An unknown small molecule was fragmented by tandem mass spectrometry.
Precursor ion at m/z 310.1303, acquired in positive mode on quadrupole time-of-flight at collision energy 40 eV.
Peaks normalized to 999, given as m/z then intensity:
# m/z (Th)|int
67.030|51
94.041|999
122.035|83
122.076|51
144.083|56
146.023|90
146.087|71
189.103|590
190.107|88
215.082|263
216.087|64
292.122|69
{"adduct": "[M+H]+", "neutral_mass": "309.1226", "precursor_ion": "C16H16N5O2+", "formula": "C16H15N5O2", "groups": "amide; aniline nitrogen; benzene ring", "name": "3-amino-N-[3-(4,5-dimethyl-1,3-oxazol-2-yl)phenyl]pyrazine-2-carboxamide", "smiles": "Cc1nc(-c2cccc(NC(=O)c3nccnc3N)c2)oc1C"}
